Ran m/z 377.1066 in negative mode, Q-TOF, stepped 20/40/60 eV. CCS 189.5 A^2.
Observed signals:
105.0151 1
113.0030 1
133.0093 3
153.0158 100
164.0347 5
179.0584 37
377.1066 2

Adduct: [M-H]-
Formula: C17H16F2N4O4
Smiles: Cn1c(=O)c2c(ncn2CCOC(=O)Cc2cccc(F)c2F)n(C)c1=O
